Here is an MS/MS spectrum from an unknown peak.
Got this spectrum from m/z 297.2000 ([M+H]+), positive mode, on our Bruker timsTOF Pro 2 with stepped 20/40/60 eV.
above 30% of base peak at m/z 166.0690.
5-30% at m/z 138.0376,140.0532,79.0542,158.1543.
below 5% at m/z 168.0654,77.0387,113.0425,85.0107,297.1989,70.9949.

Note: [M+H]+ assumed; M = 297.2000 - 1.0073 = 296.1927 Da.
We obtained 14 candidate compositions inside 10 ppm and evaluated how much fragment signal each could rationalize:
C16H28N2OS +1.7 ppm, 97%
C21H25F -4.4 ppm, 8%
C18H29ClO +6.9 ppm, 8%
C16H25FN2O2 +9.2 ppm, 12%
The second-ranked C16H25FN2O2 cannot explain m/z 166.0690, whereas C16H28N2OS assigns it as C9H12NS+.
On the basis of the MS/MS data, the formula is C16H28N2OS (+1.7 ppm; 4 rings and double bonds).
Explained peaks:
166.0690 C9H12NS+, loss of C7H17NO
158.1543 C9H20NO+, loss of C7H9NS
140.0532 C7H10NS+, loss of C9H19NO
138.0376 C7H8NS+, loss of C9H21NO
79.0542 C6H7+, loss of C10H22N2OS
Observed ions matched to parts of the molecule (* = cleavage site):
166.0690 *C(C)c1nc2c(s1)CCCC2
158.1543 *C(C)NC(CO)CCC(C)C
140.0532 *c1nc2c(s1)CCCC2
138.0376 *c1nc2c(s1)CCCC2
ID: CC(C)CCC(CO)NC(C)c1nc2c(s1)CCCC2  FORMULA: C16H28N2OS
